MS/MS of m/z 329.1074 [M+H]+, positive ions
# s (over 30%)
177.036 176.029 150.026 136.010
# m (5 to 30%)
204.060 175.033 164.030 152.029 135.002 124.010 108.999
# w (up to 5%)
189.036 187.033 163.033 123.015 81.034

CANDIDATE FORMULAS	C16H16N4O2S (+2.2 ppm), C18H17ClN2O2 (+6.9 ppm), C9H18F5N2O3P (+7.9 ppm), C13H12N8O3 (-9.5 ppm); 73 CHNOPSFCl formulas within 10 ppm
FORMULA	C16H16N4O2S
FRAGMENTS	204.060 C10H10N3S+; 176.029 C8H6N3S+; 164.030 C7H6N3S+; 136.010 C6H4N2S+; 135.002 C6H3N2S+
RDBE	11
SMILES	O=C(NCc1ccco1)C1CCCN1c1ncnc2ccsc12
INSTRUMENT	Bruker timsTOF Pro 2
COLLISION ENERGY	60 eV
CCS	173.3
